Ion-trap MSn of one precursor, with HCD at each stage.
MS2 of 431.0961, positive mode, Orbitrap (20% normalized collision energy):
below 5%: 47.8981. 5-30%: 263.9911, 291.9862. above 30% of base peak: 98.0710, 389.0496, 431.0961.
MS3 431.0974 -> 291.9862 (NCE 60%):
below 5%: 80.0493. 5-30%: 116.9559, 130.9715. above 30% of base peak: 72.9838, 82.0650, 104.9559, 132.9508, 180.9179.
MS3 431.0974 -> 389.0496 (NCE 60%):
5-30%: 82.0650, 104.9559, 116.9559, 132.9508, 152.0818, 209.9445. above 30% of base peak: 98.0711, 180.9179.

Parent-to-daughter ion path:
C17H24ClN4O3S2+ -(C7H13N3)-> C10H11ClNO3S2+
C17H24ClN4O3S2+ -(C3H6)-> C14H18ClN4O3S2+
- Which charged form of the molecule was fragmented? [M+H]+
- Chemical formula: C17H23ClN4O3S2
- Resolved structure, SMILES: Cc1cc(NC(=O)C2CCN(S(=O)(=O)c3ccc(Cl)s3)CC2)n(C(C)C)n1
